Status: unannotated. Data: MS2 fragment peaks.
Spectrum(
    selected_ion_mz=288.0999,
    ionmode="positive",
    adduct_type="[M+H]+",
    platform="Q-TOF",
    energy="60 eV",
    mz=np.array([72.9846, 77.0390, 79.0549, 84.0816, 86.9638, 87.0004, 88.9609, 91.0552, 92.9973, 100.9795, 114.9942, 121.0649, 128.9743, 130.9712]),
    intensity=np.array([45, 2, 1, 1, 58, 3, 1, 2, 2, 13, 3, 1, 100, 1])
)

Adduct [M+H]+ -> M = 288.0999 - 1.0073 = 287.0926 Da
Taking C13H18ClNO4 from the 33 candidates at 10 ppm (+0.7 ppm error, RDBE 5).
So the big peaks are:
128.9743 C5H2ClO2+, loss of C8H17NO2
100.9795 C4H2ClO+, loss of C9H17NO3
87.0004 C4H4Cl+, loss of C9H15NO4
72.9846 C3H2Cl+, loss of C10H17NO4
Taken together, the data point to 4-(2-chlorofuran-3-carbonyl)-6-(methoxymethyl)-2,2-dimethylmorpholine (C13H18ClNO4; COCC1CN(C(=O)c2ccoc2Cl)CC(C)(C)O1).
